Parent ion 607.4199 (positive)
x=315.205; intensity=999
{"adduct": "[2M+Na]+", "neutral_mass": "292.2151", "formula": "C17H28N2O2", "fragments": "315.205 C17H28N2NaO2+", "rdbe": "5", "instrument": "Bruker timsTOF Pro 2", "collision_energy": "60 eV", "ccs": "271.9"}
